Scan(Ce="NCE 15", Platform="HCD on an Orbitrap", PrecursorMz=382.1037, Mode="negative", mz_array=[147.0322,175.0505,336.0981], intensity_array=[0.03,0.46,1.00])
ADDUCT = [M+HCOO]-
FORMULA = C18H15N3O4
PRECURSOR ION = C19H16N3O6-
FRAGMENTS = 336.0981 C18H14N3O4-, 175.0505 C9H7N2O2-, 147.0322 C8H5NO2-
SMILES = CC(=O)c1cccc(NC(=O)Cn2nc(-c3ccco3)ccc2=O)c1
